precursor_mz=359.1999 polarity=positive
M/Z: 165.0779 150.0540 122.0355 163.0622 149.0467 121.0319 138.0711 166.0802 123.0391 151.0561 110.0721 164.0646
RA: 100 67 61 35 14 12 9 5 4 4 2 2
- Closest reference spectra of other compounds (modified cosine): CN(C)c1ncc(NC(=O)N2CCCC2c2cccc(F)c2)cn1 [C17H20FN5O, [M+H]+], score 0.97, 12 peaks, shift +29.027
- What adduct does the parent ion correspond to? [M+H]+
- Write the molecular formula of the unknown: C18H23FN6O
- Which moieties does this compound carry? aniline nitrogen; urea; benzene ring; piperazine; pyrimidine; aryl fluoride
- Identity: N-[2-(dimethylamino)pyrimidin-5-yl]-4-(2-fluorophenyl)-3-methylpiperazine-1-carboxamide
- Annotated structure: CC1CN(C(=O)Nc2cnc(N(C)C)nc2)CCN1c1ccccc1F
- Instrument: Bruker timsTOF Pro 2
- Collision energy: 60 eV
- Collision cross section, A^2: 194.2
